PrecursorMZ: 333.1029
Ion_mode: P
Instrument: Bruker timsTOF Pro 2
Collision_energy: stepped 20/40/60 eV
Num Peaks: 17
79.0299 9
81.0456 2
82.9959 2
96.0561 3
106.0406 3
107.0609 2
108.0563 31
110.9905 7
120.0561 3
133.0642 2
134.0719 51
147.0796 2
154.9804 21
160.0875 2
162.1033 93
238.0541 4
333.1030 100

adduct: [M+H]+
formula: C15H16N4O3S
fragments: 162.1033 C9H12N3+; 154.9804 C6H3O3S+; 134.0719 C7H8N3+; 108.0563 C5H6N3+; 79.0299 C4H3N2+
groups: carboxylic acid, amide, piperidine, thiophene, pyrimidine
smiles: O=C(O)c1ccc(C(=O)NC2CCCN(c3ncccn3)C2)s1
